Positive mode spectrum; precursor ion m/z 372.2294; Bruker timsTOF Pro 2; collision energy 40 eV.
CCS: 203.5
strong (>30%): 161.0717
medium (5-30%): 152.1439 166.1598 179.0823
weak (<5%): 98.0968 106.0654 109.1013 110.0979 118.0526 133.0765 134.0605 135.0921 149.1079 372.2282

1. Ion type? [M+H]+
2. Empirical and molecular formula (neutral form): C21H29N3O3
3. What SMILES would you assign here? CC1CCN(C(=O)COC(=O)c2ccc(NC3CC3)nc2)C2CCCCC12
